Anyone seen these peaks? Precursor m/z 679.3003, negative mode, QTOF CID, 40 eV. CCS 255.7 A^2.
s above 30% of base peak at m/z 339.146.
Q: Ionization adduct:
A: [2M-H]-
Q: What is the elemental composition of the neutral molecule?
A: C18H20N4O3
Q: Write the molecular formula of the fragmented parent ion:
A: C36H39N8O6-
